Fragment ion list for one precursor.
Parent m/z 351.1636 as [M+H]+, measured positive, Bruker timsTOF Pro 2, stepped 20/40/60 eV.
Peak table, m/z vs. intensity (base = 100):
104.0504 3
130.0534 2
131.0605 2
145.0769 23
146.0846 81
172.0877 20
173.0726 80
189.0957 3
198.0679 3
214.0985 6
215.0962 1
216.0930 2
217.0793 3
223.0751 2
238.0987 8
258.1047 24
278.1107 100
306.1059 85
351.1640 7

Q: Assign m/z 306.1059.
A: C15H14F2N3O2+
Q: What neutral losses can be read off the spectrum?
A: C2H7N (dimethylamine or ethylamine) to 306.1059
Q: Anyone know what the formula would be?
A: C17H20F2N4O2
Q: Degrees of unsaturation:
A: 9
Q: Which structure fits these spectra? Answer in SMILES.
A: Cc1nc2cc(C(=O)NC3(C(=O)N(C)C)CC(F)(F)C3)ccc2n1C
